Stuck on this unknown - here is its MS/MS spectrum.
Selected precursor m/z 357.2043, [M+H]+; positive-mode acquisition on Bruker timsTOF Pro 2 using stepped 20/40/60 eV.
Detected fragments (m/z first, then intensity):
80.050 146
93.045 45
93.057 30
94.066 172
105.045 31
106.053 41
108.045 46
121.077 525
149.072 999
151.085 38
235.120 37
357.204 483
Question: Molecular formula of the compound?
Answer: C18H24N6O2
Question: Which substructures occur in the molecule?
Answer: amide; phenol; aniline nitrogen; pyrrolidine; pyrazole; pyrimidine
Question: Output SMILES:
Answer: CN(C)c1nc(O)cc(C2CCN(C(=O)c3cn(C)nc3C3CC3)C2)n1
Question: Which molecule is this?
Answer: 6-[1-(3-cyclopropyl-1-methyl-1H-pyrazole-4-carbonyl)pyrrolidin-3-yl]-2-(dimethylamino)pyrimidin-4-ol
